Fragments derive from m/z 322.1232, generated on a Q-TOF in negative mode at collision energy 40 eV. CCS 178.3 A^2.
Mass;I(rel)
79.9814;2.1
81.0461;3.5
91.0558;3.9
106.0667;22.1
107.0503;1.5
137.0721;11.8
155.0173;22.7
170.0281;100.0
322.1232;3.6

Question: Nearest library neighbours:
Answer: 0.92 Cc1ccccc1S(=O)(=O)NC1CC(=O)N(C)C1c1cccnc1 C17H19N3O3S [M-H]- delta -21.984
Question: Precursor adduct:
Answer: [M-H]-
Question: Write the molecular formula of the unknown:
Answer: C15H21N3O3S
Question: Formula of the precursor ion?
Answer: C15H20N3O3S-
Question: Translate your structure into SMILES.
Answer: Cc1ccc(S(=O)(=O)NCC(CO)Cc2cnn(C)c2)cc1
